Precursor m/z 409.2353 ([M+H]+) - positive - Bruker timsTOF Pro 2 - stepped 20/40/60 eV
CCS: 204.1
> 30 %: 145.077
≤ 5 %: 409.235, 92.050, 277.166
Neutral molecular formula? C22H28N6O2. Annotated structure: Cc1ccc2ncc(CN3CCCC(n4ncc(N5CCC(O)C5)cc4=O)C3)n2c1.
